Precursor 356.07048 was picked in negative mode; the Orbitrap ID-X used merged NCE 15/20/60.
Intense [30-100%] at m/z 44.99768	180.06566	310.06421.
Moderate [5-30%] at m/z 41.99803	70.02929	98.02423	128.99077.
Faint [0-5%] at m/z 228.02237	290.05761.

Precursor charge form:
[M+HCOO]-
Exact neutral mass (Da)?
311.0724
Molecular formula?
C15H15ClFNO3
How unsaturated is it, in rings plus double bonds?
8
Which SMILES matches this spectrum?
CC(O)(CNC(=O)c1c(F)cccc1Cl)Cc1ccco1
